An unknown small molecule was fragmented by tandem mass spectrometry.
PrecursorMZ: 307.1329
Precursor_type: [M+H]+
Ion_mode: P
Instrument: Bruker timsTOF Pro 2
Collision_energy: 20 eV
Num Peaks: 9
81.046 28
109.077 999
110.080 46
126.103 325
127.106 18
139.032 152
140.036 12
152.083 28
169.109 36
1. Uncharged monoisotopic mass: 306.1247
2. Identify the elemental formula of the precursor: C15H20ClN4O+
3. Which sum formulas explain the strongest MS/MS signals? 139.032 C8H8Cl+, 126.103 C6H12N3+, 109.077 C6H9N2+
4. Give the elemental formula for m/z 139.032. C8H8Cl+
5. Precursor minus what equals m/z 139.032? C7H12N4O
6. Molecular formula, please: C15H19ClN4O
7. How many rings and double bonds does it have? 8
8. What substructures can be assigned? urea, benzene ring, pyrazole, aryl chloride
9. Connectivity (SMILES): CCn1ccc(CNC(=O)NC(C)c2ccc(Cl)cc2)n1
